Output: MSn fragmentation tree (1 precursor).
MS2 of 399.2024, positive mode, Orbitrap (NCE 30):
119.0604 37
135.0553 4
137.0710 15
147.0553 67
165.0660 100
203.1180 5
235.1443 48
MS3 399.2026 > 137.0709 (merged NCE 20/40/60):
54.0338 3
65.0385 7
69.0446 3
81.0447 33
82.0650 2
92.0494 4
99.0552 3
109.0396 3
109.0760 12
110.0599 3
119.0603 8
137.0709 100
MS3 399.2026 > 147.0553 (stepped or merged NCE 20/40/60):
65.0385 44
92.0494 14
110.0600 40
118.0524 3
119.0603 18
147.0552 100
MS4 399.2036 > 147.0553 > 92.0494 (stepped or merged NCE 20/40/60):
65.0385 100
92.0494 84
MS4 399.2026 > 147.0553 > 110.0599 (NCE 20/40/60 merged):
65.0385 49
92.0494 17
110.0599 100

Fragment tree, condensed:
C21H27N4O4+ -(C14H18N2O3)-> C7H9N2O+
C21H27N4O4+ -(C13H20N2O3)-> C8H7N2O+ -(C2HNO)-> C6H6N+
- Which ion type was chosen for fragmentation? [M+H]+
- Molecular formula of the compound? C21H26N4O4
- Predicted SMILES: COC(=O)c1ccc(N2CCN(C(=O)c3cn[nH]c3C3CCCO3)C(C)C2)cc1
